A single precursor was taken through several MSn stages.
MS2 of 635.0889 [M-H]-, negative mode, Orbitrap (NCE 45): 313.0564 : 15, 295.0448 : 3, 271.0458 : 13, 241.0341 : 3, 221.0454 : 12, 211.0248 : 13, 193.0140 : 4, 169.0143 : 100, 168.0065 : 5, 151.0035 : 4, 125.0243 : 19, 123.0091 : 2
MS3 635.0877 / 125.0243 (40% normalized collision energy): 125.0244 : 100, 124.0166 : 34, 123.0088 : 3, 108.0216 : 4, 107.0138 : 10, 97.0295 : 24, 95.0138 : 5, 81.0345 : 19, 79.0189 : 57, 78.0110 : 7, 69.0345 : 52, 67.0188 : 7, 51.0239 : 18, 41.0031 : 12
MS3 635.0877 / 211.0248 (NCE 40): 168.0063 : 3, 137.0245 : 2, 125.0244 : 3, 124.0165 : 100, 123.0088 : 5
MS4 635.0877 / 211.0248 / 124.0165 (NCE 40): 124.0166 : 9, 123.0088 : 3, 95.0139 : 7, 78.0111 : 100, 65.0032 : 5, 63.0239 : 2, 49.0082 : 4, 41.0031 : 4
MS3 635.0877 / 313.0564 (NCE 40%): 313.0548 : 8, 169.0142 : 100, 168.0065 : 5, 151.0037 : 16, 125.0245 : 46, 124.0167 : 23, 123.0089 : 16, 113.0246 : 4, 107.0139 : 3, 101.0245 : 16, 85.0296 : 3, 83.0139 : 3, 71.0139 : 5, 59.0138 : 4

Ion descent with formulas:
C27H23O18-, minus C21H18O15 gives C6H5O3-
C27H23O18-, minus C18H16O12 gives C9H7O6-, minus C3H3O3 gives C6H4O3-
C27H23O18-, minus C14H10O9 gives C13H13O9-
formula: C27H24O18
class: Tannins
np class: Shikimates and Phenylpropanoids > Phenolic acids (C6-C1)
name: 1,3,6-Tris-o-(3,4,5-trihydroxybenzoyl)hexopyranose
smiles: O=C(OCC1OC(OC(=O)c2cc(O)c(O)c(O)c2)C(O)C(OC(=O)c2cc(O)c(O)c(O)c2)C1O)c1cc(O)c(O)c(O)c1
